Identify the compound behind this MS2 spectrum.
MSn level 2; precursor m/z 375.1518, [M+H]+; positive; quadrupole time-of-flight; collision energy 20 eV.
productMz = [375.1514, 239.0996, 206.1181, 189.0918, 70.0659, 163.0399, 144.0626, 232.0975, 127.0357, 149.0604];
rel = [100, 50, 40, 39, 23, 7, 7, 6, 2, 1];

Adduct [M+H]+ -> M = 375.1518 - 1.0073 = 374.1445 Da
Of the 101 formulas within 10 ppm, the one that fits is C20H20F2N2O3 (+0.9 ppm, RDBE 11).
Top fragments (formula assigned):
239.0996 C12H13F2N2O+, loss of C8H8O2
232.0975 C13H14NO3+, loss of C7H7F2N
206.1181 C12H16NO2+, loss of C8H5F2NO
144.0626 C7H8F2N+, loss of C13H13NO3
70.0659 C4H8N+, loss of C16H13F2NO3; pyrrolinium (proline/pyrrolidine immonium)
Explained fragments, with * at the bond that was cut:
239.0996 *C1CCCN1C(=O)NCc1cc(F)ccc1F
232.0975 *C(=O)N1CCCC1c1cccc2c1OCCO2
206.1181 *N1CCCC1c1cccc2c1OCCO2
144.0626 *NCc1cc(F)ccc1F
Verdict: c1ccc(C2CCCN2C(=O)NCc2cc(F)ccc2F)c2c1OCCO2 (formula C20H20F2N2O3).
